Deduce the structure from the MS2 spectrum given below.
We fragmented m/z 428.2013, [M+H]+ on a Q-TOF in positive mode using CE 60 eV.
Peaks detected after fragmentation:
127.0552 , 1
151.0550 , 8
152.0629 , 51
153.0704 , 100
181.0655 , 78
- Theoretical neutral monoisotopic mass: 427.1930
- Any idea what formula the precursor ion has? C23H30N3O3S+
- Assign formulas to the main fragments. 181.0655 C13H9O+, 153.0704 C12H9+, 152.0629 C12H8+, 151.0550 C12H7+
- Interpret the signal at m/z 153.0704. C12H9+
- What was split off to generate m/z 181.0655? C10H21N3O2S
- Which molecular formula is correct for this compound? C23H29N3O3S
- Note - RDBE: 11
- Contained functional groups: amide; sulfonamide; benzene ring; piperazine
- Candidate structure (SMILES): O=C(c1ccc(-c2ccccc2)cc1)N1CCN(S(=O)(=O)N2CCCCCC2)CC1
